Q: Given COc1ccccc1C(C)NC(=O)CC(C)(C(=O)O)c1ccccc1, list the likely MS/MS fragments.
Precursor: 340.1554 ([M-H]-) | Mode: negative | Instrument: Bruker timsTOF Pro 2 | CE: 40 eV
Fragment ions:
77.040 48 C6H5-
93.036 7 C6H5O-
107.052 5 C7H7O-
118.028 5
119.053 13
120.048 29
130.041 13 C9H6O-
134.060 9 C8H8NO-
144.045 5 C9H6NO-
144.079 6
144.083 13 C10H10N-
145.049 7
145.064 40 C10H9O-
161.098 14
176.073 5 C10H10NO2-
188.108 100 C12H14NO-
188.119 17
264.135 6
266.119 51 C17H16NO2-
296.166 33 C19H22NO2-
